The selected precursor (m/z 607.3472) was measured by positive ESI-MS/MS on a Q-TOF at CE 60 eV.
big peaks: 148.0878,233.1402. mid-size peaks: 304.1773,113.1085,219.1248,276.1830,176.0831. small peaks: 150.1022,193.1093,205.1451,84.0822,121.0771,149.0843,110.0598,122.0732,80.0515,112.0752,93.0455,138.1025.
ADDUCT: [2M+H]+
NEUTRAL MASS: 303.1695
FORMULA: C15H21N5O2
FRAGMENTS: 304.1773 C15H22N5O2+; 233.1402 C12H17N4O+; 148.0878 C8H10N3+
RDBE: 8
SMILES: Cc1c(-c2cc(CN3CCCNC(=O)C3C)on2)cnn1C
